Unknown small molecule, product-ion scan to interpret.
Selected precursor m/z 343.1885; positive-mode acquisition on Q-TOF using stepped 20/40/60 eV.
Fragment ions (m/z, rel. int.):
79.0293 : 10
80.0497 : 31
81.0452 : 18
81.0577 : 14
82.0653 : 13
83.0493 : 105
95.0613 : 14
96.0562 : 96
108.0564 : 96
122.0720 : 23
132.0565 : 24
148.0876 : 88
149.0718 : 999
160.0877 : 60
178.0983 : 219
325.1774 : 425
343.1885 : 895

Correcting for [M+H]+, the parent compound comes out at 343.1885 - 1.0073 = 342.1812 Da.
Taking C17H22N6O2 from the 46 candidates at 10 ppm (+2.3 ppm error, RDBE 10).
Peak-by-peak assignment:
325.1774 C17H21N6O+, loss of water (H2O)
178.0983 C9H12N3O+, loss of C8H11N3O
149.0718 C8H9N2O+, loss of C9H14N4O
148.0876 C8H10N3+, loss of C9H13N3O2
108.0564 C5H6N3+, loss of C12H17N3O2
96.0562 C4H6N3+, loss of C13H17N3O2
83.0493 C5H7O+, loss of C12H16N6O
Which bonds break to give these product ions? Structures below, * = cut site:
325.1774 *CCC(NC(=O)c1cc(C2CC2)n(C)n1)C(C*)Nc1ccncn1
178.0983 *C1CCOCC1Nc1ccncn1
149.0718 *C(=O)c1cc(C2CC2)n(C)n1
108.0564 *C(*)Nc1ccncn1
The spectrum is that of 5-cyclopropyl-1-methyl-N-[(3S,4S)-3-[(pyrimidin-4-yl)amino]oxan-4-yl]-1H-pyrazole-3-carboxamide, C17H22N6O2, SMILES C1(c2cc(C(=O)NC3CCOCC3Nc3ccncn3)nn2C)CC1.
